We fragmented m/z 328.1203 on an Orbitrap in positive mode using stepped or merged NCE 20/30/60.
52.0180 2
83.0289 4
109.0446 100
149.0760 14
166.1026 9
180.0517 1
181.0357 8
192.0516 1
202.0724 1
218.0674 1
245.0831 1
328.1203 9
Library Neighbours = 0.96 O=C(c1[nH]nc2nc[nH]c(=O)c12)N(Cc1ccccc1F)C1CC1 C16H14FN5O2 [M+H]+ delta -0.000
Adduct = [M+H]+
Formula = C16H14FN5O2
Fragments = 166.1026 C10H13FN+, 149.0760 C10H10F+, 109.0446 C7H6F+
Diagnostic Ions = 109.0446 = fluorobenzyl
Smiles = O=C(c1[nH]nc2c(=O)[nH]cnc12)N(Cc1ccccc1F)C1CC1
Name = N-cyclopropyl-N-[(2-fluorophenyl)methyl]-7-oxo-1H,6H,7H-pyrazolo[4,3-d]pyrimidine-3-carboxamide
